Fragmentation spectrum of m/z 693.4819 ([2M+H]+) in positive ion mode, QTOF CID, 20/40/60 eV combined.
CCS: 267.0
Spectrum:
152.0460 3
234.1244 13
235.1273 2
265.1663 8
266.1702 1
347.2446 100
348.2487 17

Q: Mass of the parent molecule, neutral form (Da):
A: 346.2369
Q: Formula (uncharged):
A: C19H30N4O2
Q: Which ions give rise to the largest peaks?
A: 347.2446 C19H31N4O2+; 265.1663 C13H21N4O2+; 234.1244 C12H16N3O2+; 152.0460 C6H6N3O2+
Q: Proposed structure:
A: CC1CCN(C(=O)c2cnn(CC(=O)NC3CCCCC3)c2)C(C)C1
